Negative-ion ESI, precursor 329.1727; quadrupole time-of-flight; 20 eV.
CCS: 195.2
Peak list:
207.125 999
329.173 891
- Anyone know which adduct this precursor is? [M-H]-
- Which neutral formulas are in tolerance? C16H22N6O2 (-1.4 ppm), C18H31ClOS (+4.7 ppm), C17H31O2PS (+5.3 ppm), C14H29F2O4P (+8.6 ppm); 35 CHNOPSFCl formulas within 10 ppm
- Formula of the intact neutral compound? C16H22N6O2
- Which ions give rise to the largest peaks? 207.125 C10H15N4O-
- Loss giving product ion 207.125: C6H6N2O
- Putative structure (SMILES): C1C(c2cc(O)nc(N(C)C)n2)CCN1C(=O)Cn1cc(C)cn1
